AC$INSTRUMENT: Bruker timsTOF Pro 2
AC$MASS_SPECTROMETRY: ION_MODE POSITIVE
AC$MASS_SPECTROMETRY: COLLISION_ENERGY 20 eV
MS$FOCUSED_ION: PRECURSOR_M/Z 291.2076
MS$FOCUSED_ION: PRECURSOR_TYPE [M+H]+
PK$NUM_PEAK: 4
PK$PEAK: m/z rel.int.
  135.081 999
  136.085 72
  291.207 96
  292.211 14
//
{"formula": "C17H26N2O2", "fragments": "135.081 C9H11O+", "smiles": "C(c1ccc(OC)c(C)c1)N1CCC(CNC(C)=O)CC1"}
